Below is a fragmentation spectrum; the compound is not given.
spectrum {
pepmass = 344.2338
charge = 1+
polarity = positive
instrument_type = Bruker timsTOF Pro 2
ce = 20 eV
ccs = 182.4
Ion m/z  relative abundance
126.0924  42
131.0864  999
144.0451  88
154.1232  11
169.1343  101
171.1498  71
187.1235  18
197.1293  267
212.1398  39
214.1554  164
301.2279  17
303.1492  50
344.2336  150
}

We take [M+H]+, so the intact neutral weighs 344.2338 - 1.0073 = 343.2265 Da.
10 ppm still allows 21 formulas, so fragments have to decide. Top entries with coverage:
C13H29N9S -0.4 ppm, 88%
C20H29N3O2 +1.6 ppm, 97%
C13H26FN9O +6.1 ppm, 92%
C15H27F2N7 -9.0 ppm, 74%
C20H29N3O2 accounts for the largest share of fragment intensity and is selected (+1.6 ppm, RDBE 8).
My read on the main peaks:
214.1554 C10H20N3O2+, loss of C10H10
197.1293 C10H17N2O2+, loss of C10H13N
169.1343 C9H17N2O+, loss of C11H13NO
144.0451 C9H6NO+, loss of C11H24N2O
131.0864 C10H11+, loss of C10H19N3O2
Hence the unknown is CN(C)C(=O)CC1CCN(C(=O)NCc2ccc3c(c2)CCC3)CC1, corresponding to C20H29N3O2.
